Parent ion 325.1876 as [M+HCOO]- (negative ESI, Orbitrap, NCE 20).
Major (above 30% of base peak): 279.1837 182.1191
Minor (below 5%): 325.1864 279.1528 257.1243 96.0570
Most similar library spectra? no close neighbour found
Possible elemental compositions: C9H25ClN8 (+1.2 ppm), C14H24N4O2 (-1.9 ppm), C13H28O6 (+2.9 ppm)
Formula: C14H24N4O2
Which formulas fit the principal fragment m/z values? 279.1837 C14H23N4O2-; 182.1191 C10H16NO2-; 96.0570 C4H6N3-
Connectivity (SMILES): Cn1nccc1NC(=O)NC(C)(CO)C1CCCCC1
What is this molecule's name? 1-(2-cyclohexyl-1-hydroxypropan-2-yl)-3-(1-methyl-1H-pyrazol-5-yl)urea
